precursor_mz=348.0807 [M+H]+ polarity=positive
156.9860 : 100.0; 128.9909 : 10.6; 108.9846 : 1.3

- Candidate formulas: C18H15ClFNO3 (+2.8 ppm), C12H17ClF3NO5 (-3.8 ppm), C11H18ClN7S2 (-5.6 ppm), C12H15F5NO3P (+7.1 ppm); 103 CHNOPSFCl formulas within 10 ppm
- Formula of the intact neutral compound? C18H15ClFNO3
- Can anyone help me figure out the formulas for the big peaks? 156.9860 C7H3ClFO+, 128.9909 C6H3ClF+
- Molecular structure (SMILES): COC(=O)C1CCN(C(=O)c2ccc(F)cc2Cl)c2ccccc21
- Proposed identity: methyl 1-(2-chloro-4-fluorobenzoyl)-1,2,3,4-tetrahydroquinoline-4-carboxylate
- Which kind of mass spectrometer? Bruker timsTOF Pro 2
- Collision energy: 40 eV
- CCS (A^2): 170.7
